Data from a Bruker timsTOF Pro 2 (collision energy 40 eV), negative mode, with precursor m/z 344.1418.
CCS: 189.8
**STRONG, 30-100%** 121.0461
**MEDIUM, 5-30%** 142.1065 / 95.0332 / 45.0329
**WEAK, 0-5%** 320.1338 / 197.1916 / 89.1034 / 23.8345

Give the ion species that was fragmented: [M-H]-
Formula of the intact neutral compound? C18H20FN3O3
Determine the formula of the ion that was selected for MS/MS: C18H19FN3O3-
Label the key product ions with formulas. 121.0461 C8H6F-; 45.0329 C2H5O-
Annotation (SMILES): c1nn(C2CCN(C(=O)CCc3ccccc3F)CC2)cc1C(=O)O
